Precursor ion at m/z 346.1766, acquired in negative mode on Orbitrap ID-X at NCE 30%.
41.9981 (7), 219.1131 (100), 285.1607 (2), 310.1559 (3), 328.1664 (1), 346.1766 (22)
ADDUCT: [M-H]-
NEUTRAL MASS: 347.1845
FORMULA: C18H25N3O4
DIAGNOSTIC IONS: 41.9981 = cyanate
RDBE: 8
SMILES: NC(=O)C1(O)CCN(C(=O)c2ccnc(OC3CCCCC3)c2)CC1
